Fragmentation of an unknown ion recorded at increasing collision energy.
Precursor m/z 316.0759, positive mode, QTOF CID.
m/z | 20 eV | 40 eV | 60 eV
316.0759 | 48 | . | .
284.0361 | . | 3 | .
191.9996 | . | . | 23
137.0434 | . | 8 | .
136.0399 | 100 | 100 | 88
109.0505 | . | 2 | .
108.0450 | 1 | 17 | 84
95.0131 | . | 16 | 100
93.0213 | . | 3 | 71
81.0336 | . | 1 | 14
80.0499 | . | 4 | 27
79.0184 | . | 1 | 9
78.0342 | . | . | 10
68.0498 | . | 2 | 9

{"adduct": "[M+H]+", "fragments": "191.9996 C8H4N2O2S+, 136.0399 C7H6NO2+, 108.0450 C6H6NO+, 93.0213 C5H3NO+, 80.0499 C5H6N+", "formula": "C15H13N3O3S", "smiles": "COc1ccc(C(=O)Nc2nc3c(OC)cccc3s2)cn1"}
